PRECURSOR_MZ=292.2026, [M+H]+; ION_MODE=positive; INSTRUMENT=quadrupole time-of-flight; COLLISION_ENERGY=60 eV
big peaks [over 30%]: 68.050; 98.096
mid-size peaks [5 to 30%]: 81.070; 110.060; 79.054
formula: C16H25N3O2
fragments: 98.096 C6H12N+, 81.070 C6H9+, 68.050 C4H6N+
smiles: C=CCNC(=O)C1(NCc2c(C)noc2C)CCCCC1
name: 1-{[(3,5-dimethyl-1,2-oxazol-4-yl)methyl]amino}-N-(prop-2-en-1-yl)cyclohexane-1-carboxamide
